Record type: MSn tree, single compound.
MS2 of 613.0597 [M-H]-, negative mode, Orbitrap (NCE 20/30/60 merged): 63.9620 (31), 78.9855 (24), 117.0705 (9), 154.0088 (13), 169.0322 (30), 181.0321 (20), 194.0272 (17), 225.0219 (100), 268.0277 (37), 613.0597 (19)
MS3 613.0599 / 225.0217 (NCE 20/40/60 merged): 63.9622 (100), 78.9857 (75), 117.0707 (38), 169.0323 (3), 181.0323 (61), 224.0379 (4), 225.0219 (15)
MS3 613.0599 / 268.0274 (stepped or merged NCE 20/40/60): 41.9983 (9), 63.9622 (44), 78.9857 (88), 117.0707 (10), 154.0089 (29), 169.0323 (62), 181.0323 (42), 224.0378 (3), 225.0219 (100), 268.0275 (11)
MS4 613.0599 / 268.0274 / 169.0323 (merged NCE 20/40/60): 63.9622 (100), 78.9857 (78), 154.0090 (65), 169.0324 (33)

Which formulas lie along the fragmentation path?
C29H23Cl2N2O7S-, minus C18H13Cl2NO2 gives C11H10NO5S-, minus C3HNO3 gives C8H9O2S-
Based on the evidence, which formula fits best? C29H24Cl2N2O7S. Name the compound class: Amino acids, peptides, and analogues. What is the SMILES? CS(=O)(=O)c1cccc(CC(NC(=O)c2c(Cl)cc3c(c2Cl)CCN(C(=O)c2ccc4ccoc4c2)C3)C(=O)O)c1. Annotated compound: Lifitegrast.
